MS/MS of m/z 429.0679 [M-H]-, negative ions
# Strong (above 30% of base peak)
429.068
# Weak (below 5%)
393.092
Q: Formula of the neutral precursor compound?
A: C21H19ClN2O4S
Q: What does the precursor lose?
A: ClH (hydrogen chloride) to 393.092
Q: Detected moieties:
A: amide; methoxy; aniline nitrogen; sulfonamide; benzene ring; aryl chloride
Q: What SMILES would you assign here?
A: COc1ccc(NC(=O)c2ccc(Cl)c(S(=O)(=O)Nc3cccc(C)c3)c2)cc1
Q: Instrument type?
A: Orbitrap ID-X
Q: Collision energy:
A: NCE 20%
